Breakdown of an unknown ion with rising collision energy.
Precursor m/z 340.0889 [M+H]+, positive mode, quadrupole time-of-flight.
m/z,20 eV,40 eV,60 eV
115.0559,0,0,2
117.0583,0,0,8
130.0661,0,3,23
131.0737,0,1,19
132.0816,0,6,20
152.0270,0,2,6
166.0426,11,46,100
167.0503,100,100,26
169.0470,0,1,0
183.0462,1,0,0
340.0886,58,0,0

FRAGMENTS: 166.0426 C7H8N3S+, 132.0816 C9H10N+, 131.0737 C9H9N+, 130.0661 C9H8N+
FORMULA: C15H18ClN3O2S
SMILES: CC(C)n1cnc(S(=O)(=O)N2CCCc3cccc(Cl)c32)c1
NAME: 8-chloro-1-{[1-(propan-2-yl)-1H-imidazol-4-yl]sulfonyl}-1,2,3,4-tetrahydroquinoline
